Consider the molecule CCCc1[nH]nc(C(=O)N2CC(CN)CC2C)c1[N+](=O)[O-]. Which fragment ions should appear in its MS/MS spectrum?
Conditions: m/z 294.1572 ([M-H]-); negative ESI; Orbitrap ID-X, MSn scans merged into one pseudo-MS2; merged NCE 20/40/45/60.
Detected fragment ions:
41.998:7[CNO-] 51.024:5[C4H3-] 85.004:7 109.041:45 135.020:6[C6H3N2O2-] 153.030:15[C6H5N2O3-] 154.062:10[C6H8N3O2-] 294.157:100[C13H20N5O3-]
